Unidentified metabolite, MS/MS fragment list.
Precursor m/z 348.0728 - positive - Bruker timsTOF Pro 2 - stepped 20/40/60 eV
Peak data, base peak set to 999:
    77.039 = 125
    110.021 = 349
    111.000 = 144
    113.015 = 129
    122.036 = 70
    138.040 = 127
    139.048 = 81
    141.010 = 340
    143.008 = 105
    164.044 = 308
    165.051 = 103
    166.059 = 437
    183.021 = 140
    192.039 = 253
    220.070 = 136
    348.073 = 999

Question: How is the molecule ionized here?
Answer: [M+H]+
Question: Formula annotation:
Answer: C14H13ClF3N3O2
Question: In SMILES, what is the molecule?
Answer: C(F)(F)(F)Cn1cc(NC(=O)CCOc2ccccc2Cl)cn1
